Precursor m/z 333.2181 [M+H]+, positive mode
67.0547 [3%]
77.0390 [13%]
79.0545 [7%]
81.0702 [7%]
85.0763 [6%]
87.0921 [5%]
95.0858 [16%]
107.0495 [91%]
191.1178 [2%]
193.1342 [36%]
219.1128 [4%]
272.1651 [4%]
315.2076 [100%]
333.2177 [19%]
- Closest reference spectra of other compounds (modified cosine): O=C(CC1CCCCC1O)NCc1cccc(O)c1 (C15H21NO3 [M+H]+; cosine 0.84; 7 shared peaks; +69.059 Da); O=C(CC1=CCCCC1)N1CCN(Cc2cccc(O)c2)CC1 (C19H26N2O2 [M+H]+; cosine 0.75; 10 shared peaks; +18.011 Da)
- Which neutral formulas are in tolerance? C12H28N8OS (+0.4 ppm), C19H28N2O3 (+2.5 ppm), C9H26F2N8O3 (+3.7 ppm), C14H26F2N6O (-8.4 ppm), C16H29F5O (-9.1 ppm); 19 CHNOPSFCl formulas within 10 ppm
- Which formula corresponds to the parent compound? C19H28N2O3
- Composition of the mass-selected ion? C19H29N2O3+
- Unsaturation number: 7
- Structure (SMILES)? O=C(CC1(O)CCCCC1)N1CCN(Cc2cccc(O)c2)CC1
- Proper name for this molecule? 2-(1-hydroxycyclohexyl)-1-{4-[(3-hydroxyphenyl)methyl]piperazin-1-yl}ethan-1-one
- Which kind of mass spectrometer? Bruker timsTOF Pro 2
- Energy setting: 20/40/60 eV combined
- Collision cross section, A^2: 177.6
